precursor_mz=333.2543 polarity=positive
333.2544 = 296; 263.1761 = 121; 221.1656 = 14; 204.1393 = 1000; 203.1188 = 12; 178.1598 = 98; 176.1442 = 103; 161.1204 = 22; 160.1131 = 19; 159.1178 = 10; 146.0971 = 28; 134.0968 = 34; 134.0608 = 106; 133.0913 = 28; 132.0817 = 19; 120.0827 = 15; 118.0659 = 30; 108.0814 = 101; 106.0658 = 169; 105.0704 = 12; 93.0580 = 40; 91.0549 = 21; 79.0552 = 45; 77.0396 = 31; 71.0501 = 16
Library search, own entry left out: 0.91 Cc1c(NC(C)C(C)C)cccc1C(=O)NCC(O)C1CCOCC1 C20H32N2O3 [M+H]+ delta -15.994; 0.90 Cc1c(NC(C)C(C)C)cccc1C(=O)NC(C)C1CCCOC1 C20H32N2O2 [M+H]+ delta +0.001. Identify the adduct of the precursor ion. [M+H]+. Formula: C20H32N2O2. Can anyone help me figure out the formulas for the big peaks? 263.1761 C15H23N2O2+; 204.1393 C13H18NO+; 178.1598 C12H20N+; 176.1442 C12H18N+; 134.0608 C8H8NO+; 108.0814 C7H10N+; 106.0658 C7H8N+; 79.0552 C6H7+. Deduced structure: C1(NC(=O)c2cccc(NC(C)C(C)C)c2C)CC(OC(C)C)C1. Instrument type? Bruker timsTOF Pro 2. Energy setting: 20/40/60 eV combined. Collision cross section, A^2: 196.3.
